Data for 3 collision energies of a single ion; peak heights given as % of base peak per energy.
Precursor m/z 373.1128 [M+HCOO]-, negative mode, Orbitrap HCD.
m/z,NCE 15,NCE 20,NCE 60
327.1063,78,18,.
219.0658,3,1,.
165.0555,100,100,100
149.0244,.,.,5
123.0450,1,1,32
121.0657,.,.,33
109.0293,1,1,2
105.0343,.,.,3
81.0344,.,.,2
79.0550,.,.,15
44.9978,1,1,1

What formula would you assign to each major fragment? 327.1063 C15H19O8-, 165.0555 C9H9O3-, 123.0450 C7H7O2-, 121.0657 C8H9O-, 79.0550 C6H7-
Best-fit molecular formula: C15H20O8
Any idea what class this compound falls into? Organic oxygen compounds > Organooxygen compounds > Carbohydrates and carbohydrate conjugates
Structure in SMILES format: CC(=O)c1c(C)cc(OC2OC(CO)C(O)C(O)C2O)cc1O
